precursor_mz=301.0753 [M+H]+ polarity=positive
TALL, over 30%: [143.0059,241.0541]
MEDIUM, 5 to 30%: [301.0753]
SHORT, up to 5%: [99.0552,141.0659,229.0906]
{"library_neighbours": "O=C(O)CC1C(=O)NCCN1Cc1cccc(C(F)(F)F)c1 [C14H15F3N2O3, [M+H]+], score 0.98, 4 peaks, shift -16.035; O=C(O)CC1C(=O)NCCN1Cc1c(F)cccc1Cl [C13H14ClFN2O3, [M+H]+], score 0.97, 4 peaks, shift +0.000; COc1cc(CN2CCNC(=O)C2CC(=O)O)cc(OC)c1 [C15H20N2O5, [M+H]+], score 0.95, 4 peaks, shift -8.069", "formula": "C13H14ClFN2O3", "fragments": "241.0541 C11H11ClFN2O+; 229.0906 C11H15ClFN2+; 143.0059 C7H5ClF+", "smiles": "O=C(O)CC1C(=O)NCCN1Cc1ccc(F)cc1Cl", "instrument": "Orbitrap ID-X", "collision_energy": "NCE 20"}
